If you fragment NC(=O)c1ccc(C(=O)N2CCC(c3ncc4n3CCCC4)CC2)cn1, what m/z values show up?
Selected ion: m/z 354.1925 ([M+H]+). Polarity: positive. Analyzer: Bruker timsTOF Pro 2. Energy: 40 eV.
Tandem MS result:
strong (>30%): 354.1929 309.1712 149.0349 149.1077
medium (5-30%): 123.0919 161.1078 204.1498 187.0873 291.1611 121.0399 201.1024 189.1388
